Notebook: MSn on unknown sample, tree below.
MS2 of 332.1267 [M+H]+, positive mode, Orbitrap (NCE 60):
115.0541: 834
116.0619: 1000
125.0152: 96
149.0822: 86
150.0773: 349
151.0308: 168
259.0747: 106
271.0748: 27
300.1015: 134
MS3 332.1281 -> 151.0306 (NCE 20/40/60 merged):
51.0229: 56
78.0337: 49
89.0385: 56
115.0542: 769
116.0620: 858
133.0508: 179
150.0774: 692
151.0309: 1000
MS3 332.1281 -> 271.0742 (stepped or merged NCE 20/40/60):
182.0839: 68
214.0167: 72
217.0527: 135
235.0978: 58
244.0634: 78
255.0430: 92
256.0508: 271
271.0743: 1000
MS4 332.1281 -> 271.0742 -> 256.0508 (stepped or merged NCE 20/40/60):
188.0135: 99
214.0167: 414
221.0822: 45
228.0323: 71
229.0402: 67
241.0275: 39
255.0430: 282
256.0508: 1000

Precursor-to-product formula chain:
C16H19ClN5O+ -(C7H11N5O)-> C9H8Cl+
C16H19ClN5O+ -(C2H7NO)-> C14H12ClN4+ -(CH3)-> C13H9ClN4+
- Give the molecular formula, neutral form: C16H18ClN5O
- Which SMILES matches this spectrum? COC(C)(CNc1ncnc2c1cnn2C)c1cccc(Cl)c1
